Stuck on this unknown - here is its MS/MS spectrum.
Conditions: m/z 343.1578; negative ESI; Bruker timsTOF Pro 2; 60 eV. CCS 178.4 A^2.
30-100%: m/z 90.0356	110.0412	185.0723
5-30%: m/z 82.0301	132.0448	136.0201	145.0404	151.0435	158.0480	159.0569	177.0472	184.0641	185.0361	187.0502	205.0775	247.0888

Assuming [M-H]-, what neutral mass results? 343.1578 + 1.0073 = 344.1651 Da.
Accurate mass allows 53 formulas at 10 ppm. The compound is C18H21FN4O2 (+0.6 ppm, 10 rings plus double bonds).
Identify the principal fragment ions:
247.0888 C13H12FN2O2-, loss of C5H8N2
185.0723 C11H9N2O-, loss of C7H11FN2O
136.0201 C7H3FNO-, loss of C11H17N3O
132.0448 C8H6NO-, loss of C10H14FN3O
110.0412 C6H5FN-, loss of C12H15N3O2
Cleavage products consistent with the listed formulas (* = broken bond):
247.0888 *C1CCN(C(=O)c2cc(NC(C)=O)ccc2F)C1
132.0448 *c1ccc(NC(C)=O)cc1*
110.0412 *Nc1ccc(F)c(*)c1
Best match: CC(=O)Nc1ccc(F)c(C(=O)N2CCC(Cc3cnn(C)c3)C2)c1 [C18H21FN4O2]
